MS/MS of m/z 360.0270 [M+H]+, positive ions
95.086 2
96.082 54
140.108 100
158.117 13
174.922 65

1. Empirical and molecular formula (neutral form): C14H18BrNO3S
2. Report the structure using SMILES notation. O=C(O)CCC1CCCN(C(=O)Cc2ccc(Br)s2)C1
3. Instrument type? Bruker timsTOF Pro 2
4. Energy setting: 40 eV
5. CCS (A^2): 172.2
